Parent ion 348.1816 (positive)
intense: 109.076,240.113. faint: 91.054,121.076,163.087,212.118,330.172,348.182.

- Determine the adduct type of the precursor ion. [M+H]+
- What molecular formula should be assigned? C20H21N5O
- For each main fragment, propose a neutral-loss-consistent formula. 240.113 C14H14N3O+, 212.118 C13H14N3+, 109.076 C6H9N2+
- Structural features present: amide; benzene ring; pyridine
- What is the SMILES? c1ccc(C)cc1-c1nnc2n1CC(C(=O)Nc1cc(C)ccn1)CC2
- MS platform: Orbitrap ID-X
- Which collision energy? NCE 30
